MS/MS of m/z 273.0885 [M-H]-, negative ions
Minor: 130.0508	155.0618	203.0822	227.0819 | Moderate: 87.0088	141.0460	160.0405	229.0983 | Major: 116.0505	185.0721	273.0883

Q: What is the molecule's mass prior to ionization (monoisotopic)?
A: 274.0954
Q: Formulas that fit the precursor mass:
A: C14H14N2O4 (+1.5 ppm), C9H15ClN6O2 (+4.7 ppm), C12H11FN6O (-7.5 ppm); 33 CHNOPSFCl formulas within 10 ppm
Q: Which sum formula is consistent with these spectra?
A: C14H14N2O4
Q: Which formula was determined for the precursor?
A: C14H13N2O4-
Q: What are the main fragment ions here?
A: 229.0983 C13H13N2O2-; 185.0721 C11H9N2O-; 141.0460 C9H5N2-; 116.0505 C8H6N-; 87.0088 C3H3O3-
Q: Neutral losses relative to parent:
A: CO2 (carbon dioxide) to 229.0983
Q: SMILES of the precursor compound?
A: O=C(O)C1CN(C(=O)c2cc3ccccc3[nH]2)CCO1
Q: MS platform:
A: Bruker timsTOF Pro 2
Q: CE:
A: stepped 20/40/60 eV
Q: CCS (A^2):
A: 161.2
